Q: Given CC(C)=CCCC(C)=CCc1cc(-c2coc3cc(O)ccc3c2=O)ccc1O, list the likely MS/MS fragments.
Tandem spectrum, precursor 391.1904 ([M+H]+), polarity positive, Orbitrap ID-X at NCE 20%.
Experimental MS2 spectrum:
137.023:2 149.023:3 267.065:100[C16H11O4+] 281.081:4 295.097:2[C18H15O4+] 309.113:4[C19H17O4+] 321.113:3[C20H17O4+] 323.128:4[C20H19O4+] 335.128:6[C21H19O4+] 391.191:23[C25H27O4+]
